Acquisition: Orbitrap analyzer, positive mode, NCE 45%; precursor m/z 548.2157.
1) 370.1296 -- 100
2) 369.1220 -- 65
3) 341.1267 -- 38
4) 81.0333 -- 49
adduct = [M+Na]+
neutral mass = 525.2264
candidate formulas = C31H31N3O5 (+0.2 ppm), C20H33F6N3O6 (-1.7 ppm), C21H40N3O8PS (-1.7 ppm); 156 CHNOPSFCl formulas within 5 ppm
formula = C31H31N3O5
class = Benzodiazines
smiles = COc1ccc(C2Nc3ccccc3C(=O)N2Cc2ccco2)cc1COc1c(C)cc(NC(C)=O)cc1C
